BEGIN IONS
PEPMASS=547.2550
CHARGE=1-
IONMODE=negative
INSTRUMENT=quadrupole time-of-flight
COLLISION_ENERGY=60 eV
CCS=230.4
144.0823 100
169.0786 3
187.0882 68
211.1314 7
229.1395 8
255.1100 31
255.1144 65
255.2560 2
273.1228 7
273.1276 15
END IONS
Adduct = [2M-H]-
Formula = C15H18N2O3
Rdbe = 8
Smiles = Cc1ccc2[nH]c(C(=O)NCCCC(=O)O)cc2c1C
